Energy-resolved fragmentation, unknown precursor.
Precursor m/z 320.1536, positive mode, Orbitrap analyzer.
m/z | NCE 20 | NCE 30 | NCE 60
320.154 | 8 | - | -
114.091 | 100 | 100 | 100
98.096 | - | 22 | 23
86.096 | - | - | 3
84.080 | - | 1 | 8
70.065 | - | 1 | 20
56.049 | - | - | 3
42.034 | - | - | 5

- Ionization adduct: [M+H]+
- Peak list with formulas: 114.091 C6H12NO+; 98.096 C6H12N+; 70.065 C4H8N+
- Deduce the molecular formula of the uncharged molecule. C15H21N5OS
- Top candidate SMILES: Cc1ccc(-c2nnc(SCCN3CCOCC3)n2N)cc1
